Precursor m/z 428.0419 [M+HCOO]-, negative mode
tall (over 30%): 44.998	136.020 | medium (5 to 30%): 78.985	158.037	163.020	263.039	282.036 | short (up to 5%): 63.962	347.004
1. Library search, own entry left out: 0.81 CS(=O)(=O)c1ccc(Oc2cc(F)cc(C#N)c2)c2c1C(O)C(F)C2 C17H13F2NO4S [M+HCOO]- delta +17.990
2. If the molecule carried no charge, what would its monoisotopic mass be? 383.0439
3. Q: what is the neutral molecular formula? C17H12F3NO4S
4. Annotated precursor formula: C18H13F3NO6S-
5. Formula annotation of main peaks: 282.036 C16H6F2NO2-, 163.020 C9H4FO2-, 136.020 C7H3FNO-, 78.985 CH3O2S-, 63.962 O2S-
6. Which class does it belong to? Ethers
7. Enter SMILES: O(c1cc(F)cc(C#N)c1)c1ccc(S(C)(=O)=O)c2c1CC(F)(F)C2O
8. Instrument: Orbitrap ID-X
9. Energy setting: NCE 60
